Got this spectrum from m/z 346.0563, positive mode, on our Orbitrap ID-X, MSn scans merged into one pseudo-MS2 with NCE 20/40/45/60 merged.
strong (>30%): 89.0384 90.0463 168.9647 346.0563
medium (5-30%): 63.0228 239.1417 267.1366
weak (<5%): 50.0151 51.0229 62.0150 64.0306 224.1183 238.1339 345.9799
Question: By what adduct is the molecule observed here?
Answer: [M+H]+
Question: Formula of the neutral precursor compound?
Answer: C16H16BrN3O
Question: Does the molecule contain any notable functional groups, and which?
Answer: lactam, benzene ring, pyrimidine, aryl bromide
Question: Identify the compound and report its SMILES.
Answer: Cc1nc(C)c2c(n1)N(Cc1ccc(Br)cc1)C(=O)CC2
